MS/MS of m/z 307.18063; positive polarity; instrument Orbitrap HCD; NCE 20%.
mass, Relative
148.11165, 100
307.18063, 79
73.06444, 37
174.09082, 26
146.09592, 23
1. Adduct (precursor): [M+H-H2O]+
2. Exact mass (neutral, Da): 324.1838
3. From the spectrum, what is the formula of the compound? C20H24N2O2
4. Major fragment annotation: 174.09082 C11H12NO+; 148.11165 C10H14N+; 146.09592 C10H12N+
5. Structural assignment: CC(O)c1ccc(CNC(=O)N2CCC(c3ccccc3)C2)cc1
